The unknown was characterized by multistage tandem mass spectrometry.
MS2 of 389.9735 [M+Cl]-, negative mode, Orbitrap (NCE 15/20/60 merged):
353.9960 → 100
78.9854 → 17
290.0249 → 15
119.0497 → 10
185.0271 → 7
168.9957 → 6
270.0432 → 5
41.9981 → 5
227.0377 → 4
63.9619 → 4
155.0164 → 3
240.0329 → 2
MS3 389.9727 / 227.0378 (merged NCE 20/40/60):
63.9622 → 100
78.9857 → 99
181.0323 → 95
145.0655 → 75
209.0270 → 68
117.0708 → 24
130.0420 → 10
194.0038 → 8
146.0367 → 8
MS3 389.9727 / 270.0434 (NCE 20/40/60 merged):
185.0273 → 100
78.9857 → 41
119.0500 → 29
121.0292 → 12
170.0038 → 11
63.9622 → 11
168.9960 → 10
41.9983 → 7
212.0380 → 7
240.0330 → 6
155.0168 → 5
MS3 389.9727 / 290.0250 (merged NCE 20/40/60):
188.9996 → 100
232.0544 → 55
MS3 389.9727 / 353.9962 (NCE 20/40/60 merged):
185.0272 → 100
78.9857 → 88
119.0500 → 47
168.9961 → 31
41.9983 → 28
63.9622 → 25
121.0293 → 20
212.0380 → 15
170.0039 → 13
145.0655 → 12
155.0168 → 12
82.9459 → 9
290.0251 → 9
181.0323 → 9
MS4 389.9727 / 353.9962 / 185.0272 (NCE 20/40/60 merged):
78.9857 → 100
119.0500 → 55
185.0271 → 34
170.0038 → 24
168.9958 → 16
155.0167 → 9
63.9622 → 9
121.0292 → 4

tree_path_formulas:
C12H15Cl3NO5S-, minus C2H4Cl3NO gives C10H11O4S-
C12H15Cl3NO5S-, minus CH3Cl3 gives C11H12NO5S-
C12H15Cl3NO5S-, minus CH2Cl2O gives C11H13ClNO4S-
C12H15Cl3NO5S-, minus ClH gives C12H14Cl2NO5S-, minus C4H5Cl2NO2 gives C8H9O3S-
1. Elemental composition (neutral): C12H15Cl2NO5S
2. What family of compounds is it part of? Benzenesulfonyl compounds
3. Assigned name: thiamphenicol
4. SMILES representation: CS(=O)(=O)c1ccc(C(O)C(CO)NC(=O)C(Cl)Cl)cc1
